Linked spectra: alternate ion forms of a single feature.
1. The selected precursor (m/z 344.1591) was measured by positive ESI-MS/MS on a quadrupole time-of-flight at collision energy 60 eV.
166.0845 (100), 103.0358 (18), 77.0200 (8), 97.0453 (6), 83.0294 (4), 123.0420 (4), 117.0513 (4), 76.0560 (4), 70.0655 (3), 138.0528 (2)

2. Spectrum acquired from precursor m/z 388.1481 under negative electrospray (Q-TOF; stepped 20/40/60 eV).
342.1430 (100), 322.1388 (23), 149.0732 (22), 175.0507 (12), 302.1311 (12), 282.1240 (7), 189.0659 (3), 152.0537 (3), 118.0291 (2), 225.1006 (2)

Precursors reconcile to 343.1518 from 344.1591 as [M+H]+; 343.1499 from 388.1481 as [M+HCOO]-.
FORMULA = C16H20F3N3O2
FRAGMENTS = from the [M+HCOO]- precursor, 342.1430 C16H19F3N3O2-, 302.1311 C16H17FN3O2-, 282.1240 C16H16N3O2-, 189.0659 C10H9N2O2-, 175.0507 C9H7N2O2-
SMILES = CNC(=O)c1cccc(NC(=O)CN2CCCC(C(F)(F)F)C2)c1
